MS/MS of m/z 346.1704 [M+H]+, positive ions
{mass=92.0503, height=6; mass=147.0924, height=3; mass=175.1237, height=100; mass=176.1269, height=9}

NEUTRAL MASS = 345.1623
CANDIDATE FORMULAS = C12H18F3N9 (-1.7 ppm), C15H30Cl2FNO2 (-1.9 ppm), C17H23N5OS (+2.3 ppm), C12H23F4N5S (+6.1 ppm); 45 CHNOPSFCl formulas within 10 ppm
FORMULA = C17H23N5OS
FRAGMENTS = 175.1237 C11H15N2+, 147.0924 C9H11N2+, 92.0503 C6H6N+
SMILES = C1CCCC(C(=O)Nc2nnc(C(C)C)s2)N1Cc1ccncc1
INSTRUMENT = Bruker timsTOF Pro 2
COLLISION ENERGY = 40 eV
CCS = 187.6
